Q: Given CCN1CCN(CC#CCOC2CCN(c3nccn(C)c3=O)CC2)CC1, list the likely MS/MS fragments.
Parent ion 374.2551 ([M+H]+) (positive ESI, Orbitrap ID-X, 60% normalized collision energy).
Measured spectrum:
strong (>30%): 138.0659 164.0816 192.1129
medium (5-30%): 58.0649 70.0648 72.0804 84.0804 111.0550 127.1226 171.0438 175.0865
weak (<5%): 67.0538 111.0914 112.0993 126.0656 163.0863
